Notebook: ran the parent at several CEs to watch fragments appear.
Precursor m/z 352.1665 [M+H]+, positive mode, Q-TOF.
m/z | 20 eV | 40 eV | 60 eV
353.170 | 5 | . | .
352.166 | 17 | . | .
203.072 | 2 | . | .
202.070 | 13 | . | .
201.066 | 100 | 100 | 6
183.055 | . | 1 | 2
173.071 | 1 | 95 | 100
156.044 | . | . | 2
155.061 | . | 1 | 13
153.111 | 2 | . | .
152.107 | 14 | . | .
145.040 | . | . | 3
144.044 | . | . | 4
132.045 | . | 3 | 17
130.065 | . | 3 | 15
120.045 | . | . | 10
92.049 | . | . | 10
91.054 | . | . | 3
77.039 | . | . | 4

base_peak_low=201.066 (C11H9N2O2+); base_peak_high=173.071 (C10H9N2O+)
fragments: 201.066 C11H9N2O2+; 173.071 C10H9N2O+; 155.061 C10H7N2+; 152.107 C9H14NO+; 132.045 C8H6NO+; 130.065 C9H8N+
formula: C20H21N3O3
smiles: Cc1ccc(OCCNC(=O)CCc2nc3ccccc3c(=O)[nH]2)cc1
